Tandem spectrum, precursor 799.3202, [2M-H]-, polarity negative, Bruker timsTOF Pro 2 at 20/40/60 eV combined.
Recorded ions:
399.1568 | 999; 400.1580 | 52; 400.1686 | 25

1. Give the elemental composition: C22H20N6O2
